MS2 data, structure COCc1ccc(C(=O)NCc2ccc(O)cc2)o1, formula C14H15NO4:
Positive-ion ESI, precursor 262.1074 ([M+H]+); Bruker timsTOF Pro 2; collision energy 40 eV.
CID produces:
strong (>30%): 107.0501 [C7H7O+]
medium (5-30%): 139.0393 [C7H7O3+] 124.0403 [C6H6NO2+] 111.0450 [C6H7O2+] 96.0452 [C5H6NO+] 79.0191 [C5H3O+] 77.0394 [C6H5+]
weak (<5%): 79.0556 [C6H7+]
CCS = 163.9
